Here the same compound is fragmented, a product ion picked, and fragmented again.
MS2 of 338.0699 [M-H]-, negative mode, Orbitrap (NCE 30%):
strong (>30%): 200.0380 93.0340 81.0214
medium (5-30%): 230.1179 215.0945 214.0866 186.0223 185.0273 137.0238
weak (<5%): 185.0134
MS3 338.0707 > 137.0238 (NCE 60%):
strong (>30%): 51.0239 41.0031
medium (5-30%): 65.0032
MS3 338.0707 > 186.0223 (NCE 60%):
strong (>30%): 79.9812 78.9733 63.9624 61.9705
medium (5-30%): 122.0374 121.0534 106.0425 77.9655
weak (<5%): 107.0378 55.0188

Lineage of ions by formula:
C15H16NO6S- -(C8H11NO3S)-> C7H5O3-
C15H16NO6S- -(C8H8O3)-> C7H8NO3S-
So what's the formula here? C15H17NO6S
Inferred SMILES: COc1ccc(S(=O)(=O)NCc2cc(C(=O)O)c(C)o2)cc1C
